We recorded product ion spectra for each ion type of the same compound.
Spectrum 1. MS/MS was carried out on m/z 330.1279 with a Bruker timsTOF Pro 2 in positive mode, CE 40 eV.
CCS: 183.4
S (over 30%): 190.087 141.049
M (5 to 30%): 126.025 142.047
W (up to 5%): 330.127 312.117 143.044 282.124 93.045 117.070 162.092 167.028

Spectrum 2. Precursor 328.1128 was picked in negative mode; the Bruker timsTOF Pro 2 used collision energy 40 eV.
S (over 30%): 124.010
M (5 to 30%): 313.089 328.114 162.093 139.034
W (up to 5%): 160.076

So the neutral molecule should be 329.1206 from 330.1279 as [M+H]+, 329.1201 from 328.1128 as [M-H]-.
Formula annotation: C17H19N3O2S. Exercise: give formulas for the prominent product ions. from the [M+H]+ precursor, 312.117 C17H18N3OS+, 190.087 C11H12NO2+, 141.049 C6H9N2S+, 126.025 C5H6N2S+. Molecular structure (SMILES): c1(C(=O)Nc2ccc(SC)nc2)cc2c([nH]c1=O)CCCCC2.
